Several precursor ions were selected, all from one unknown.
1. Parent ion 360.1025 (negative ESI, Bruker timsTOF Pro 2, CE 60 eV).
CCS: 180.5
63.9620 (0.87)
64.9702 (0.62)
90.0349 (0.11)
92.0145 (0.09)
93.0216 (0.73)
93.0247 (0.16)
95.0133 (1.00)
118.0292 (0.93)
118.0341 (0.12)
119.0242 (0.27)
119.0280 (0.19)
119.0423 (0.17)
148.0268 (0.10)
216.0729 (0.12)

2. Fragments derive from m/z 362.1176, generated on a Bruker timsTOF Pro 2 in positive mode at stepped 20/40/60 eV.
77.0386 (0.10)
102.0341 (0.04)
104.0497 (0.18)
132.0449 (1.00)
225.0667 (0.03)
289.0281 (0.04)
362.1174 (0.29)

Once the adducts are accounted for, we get 361.1098 from 360.1025 as [M-H]-; 361.1103 from 362.1176 as [M+H]+.
Determine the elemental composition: C17H19N3O4S. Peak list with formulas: from the [M+H]+ precursor, 289.0281 C13H9N2O4S+, 132.0449 C8H6NO+, 104.0497 C7H6N+, 102.0341 C7H4N+, 77.0386 C6H5+. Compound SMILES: CCN(CC)S(=O)(=O)c1ccc(=O)n(Cc2nc3ccccc3o2)c1.
